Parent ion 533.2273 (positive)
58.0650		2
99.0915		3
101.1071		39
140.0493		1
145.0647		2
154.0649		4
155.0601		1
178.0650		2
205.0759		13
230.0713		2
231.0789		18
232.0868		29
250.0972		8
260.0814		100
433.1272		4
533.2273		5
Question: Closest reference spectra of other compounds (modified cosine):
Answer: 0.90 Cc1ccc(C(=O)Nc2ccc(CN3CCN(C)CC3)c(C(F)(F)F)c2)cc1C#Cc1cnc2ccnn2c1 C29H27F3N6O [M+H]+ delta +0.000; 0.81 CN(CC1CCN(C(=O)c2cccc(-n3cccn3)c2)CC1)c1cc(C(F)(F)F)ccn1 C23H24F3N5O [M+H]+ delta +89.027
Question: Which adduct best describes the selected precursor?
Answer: [M+H]+
Question: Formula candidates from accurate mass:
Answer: C29H27F3N6O (+0.3 ppm), C29H35F3N2S2 (+1.2 ppm), C22H34ClFN6O6 (-2.3 ppm), C15H33FN10O8S (+2.4 ppm), C19H42ClN6O3PS2 (+2.7 ppm); 203 CHNOPSFCl formulas within 5 ppm
Question: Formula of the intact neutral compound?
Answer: C29H27F3N6O
Question: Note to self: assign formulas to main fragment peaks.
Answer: 433.1272 C24H16F3N4O+; 260.0814 C16H10N3O+; 232.0868 C15H10N3+; 101.1071 C5H13N2+
Question: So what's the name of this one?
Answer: Ponatinib
Question: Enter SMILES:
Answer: Cc1ccc(C(=O)Nc2ccc(CN3CCN(C)CC3)c(C(F)(F)F)c2)cc1C#Cc1cnc2cccnn12
Question: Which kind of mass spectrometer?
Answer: Orbitrap ID-X
Question: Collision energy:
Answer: merged NCE 20/30/60
